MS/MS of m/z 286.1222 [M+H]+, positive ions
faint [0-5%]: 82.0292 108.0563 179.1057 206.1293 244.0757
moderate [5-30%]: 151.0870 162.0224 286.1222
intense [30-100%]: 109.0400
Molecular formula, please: C12H19N3O3S. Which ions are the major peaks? 244.0757 C9H14N3O3S+; 206.1293 C11H16N3O+; 162.0224 C5H8NO3S+; 151.0870 C8H11N2O+; 109.0400 C5H5N2O+. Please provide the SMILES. C(=O)(c1cnn(C(C)C)c1C)N(C)C1CS(=O)(=O)C1. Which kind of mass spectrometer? Bruker timsTOF Pro 2. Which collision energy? stepped 20/40/60 eV. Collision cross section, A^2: 169.8.
